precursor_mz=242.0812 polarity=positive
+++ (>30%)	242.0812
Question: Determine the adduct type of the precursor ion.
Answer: [M+H]+
Question: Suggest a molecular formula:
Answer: C14H11NO3
Question: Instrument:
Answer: Orbitrap ID-X
Question: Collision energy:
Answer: NCE 20
